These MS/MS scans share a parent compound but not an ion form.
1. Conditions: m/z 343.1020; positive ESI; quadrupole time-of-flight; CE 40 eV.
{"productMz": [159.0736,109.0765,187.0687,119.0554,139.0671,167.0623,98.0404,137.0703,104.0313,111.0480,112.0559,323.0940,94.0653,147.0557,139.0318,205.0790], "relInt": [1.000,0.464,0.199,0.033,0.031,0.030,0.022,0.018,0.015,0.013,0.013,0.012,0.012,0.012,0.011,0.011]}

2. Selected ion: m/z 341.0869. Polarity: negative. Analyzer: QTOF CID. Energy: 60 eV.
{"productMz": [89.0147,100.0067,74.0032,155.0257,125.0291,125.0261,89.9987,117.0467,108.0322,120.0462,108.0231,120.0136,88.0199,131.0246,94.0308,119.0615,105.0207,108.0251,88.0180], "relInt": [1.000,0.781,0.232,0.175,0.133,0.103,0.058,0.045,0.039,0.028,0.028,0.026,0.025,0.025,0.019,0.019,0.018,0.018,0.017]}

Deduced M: 342.0947 from 343.1020 as [M+H]+; 342.0942 from 341.0869 as [M-H]-.
FORMULA: C14H13F3N4O3
FRAGMENTS: from the [M+H]+ precursor, 139.0671 C7H8FN2+; 109.0765 C6H9N2+
SMILES: Cc1nn(C(F)F)c(C)c1CC(=O)Nc1ccc(F)cc1[N+](=O)[O-]
NAME: 2-[1-(difluoromethyl)-3,5-dimethyl-1H-pyrazol-4-yl]-N-(4-fluoro-2-nitrophenyl)acetamide
